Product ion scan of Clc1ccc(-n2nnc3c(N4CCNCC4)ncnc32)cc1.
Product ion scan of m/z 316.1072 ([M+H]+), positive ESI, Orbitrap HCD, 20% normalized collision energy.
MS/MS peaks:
strong (>30%): 273.0648 [C12H10ClN6+] 316.1067 [C14H15ClN7+]
medium (5-30%): 70.0649 [C4H8N+] 245.0586
